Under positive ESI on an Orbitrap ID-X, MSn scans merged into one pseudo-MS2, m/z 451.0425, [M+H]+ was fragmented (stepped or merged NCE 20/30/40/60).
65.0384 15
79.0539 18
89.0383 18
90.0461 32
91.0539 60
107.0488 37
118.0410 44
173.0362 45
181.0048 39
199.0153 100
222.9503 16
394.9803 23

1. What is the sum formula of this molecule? C19H20BrN2O4P
2. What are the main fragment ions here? 394.9803 C15H13BrN2O4P+, 107.0488 C7H7O+, 91.0539 C7H7+
3. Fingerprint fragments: 91.0539 = benzyl/tropylium
4. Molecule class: Anilides
5. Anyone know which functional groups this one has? amide, nitrile, benzene ring, aryl bromide
6. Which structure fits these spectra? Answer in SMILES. c1(C(=O)Nc2ccc(Br)cc2C#N)ccc(CP(=O)(OCC)OCC)cc1
7. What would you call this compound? Ibrolipim
